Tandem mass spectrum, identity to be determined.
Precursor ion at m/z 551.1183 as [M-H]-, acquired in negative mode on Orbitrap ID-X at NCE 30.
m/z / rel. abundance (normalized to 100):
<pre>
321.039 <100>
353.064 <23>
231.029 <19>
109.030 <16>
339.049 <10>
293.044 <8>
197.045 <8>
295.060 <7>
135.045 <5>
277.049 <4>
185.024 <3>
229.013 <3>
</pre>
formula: C28H24O12
smiles: Oc1ccc(C=CC(=O)OC(Cc2ccc(O)c(O)c2)C(=O)O)c2c1OC(c1ccc(O)c(O)c1)C2C(=O)OC
name: Monomethyl lithospermate
reported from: Salvia miltiorrhiza, Lithospermum erythrorhizon
